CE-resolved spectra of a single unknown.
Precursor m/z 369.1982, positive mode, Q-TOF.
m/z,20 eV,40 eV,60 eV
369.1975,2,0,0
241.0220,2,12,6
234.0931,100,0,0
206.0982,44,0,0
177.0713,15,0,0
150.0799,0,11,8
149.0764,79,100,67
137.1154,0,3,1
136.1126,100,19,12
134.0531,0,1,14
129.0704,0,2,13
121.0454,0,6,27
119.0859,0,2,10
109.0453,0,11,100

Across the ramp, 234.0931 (C13H13FNO2+) is the base peak at the low end and 109.0453 (C7H6F+) at the high end.
Question: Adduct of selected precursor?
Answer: [M+H]+
Question: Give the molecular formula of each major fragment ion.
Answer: 234.0931 C13H13FNO2+, 206.0982 C12H13FNO+, 177.0713 C11H10FO+, 149.0764 C10H10F+, 136.1126 C9H14N+, 134.0531 C9H7F+, 129.0704 C10H9+, 121.0454 C8H6F+
Question: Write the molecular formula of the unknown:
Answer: C22H25FN2O2
Question: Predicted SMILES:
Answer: Cc1cc(C)c(NC(=O)CNC(=O)C2(c3cccc(F)c3)CCC2)c(C)c1
